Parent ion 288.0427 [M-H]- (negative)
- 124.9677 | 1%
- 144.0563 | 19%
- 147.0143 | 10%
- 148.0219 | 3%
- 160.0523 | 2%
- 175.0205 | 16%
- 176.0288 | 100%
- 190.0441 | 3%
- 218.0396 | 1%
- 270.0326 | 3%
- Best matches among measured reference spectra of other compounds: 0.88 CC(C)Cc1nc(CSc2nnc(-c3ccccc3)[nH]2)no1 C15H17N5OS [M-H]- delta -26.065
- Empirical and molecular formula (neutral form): C11H10F3N3OS
- Neutral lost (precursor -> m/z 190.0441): C2HF3O
- Best-matching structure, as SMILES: OC(CSc1nnc(-c2ccccc2)[nH]1)C(F)(F)F
- Compound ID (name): 1,1,1-trifluoro-3-[(5-phenyl-4H-1,2,4-triazol-3-yl)sulfanyl]propan-2-ol
- Instrument: Bruker timsTOF Pro 2
- CE: 40 eV
- CCS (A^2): 157.1
